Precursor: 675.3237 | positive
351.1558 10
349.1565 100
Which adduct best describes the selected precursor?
[2M+Na]+
Monoisotopic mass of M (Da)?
326.1664
Proposed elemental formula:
C16H26N2O3S
MS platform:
Bruker timsTOF Pro 2
Which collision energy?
60 eV
CCS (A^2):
261.0
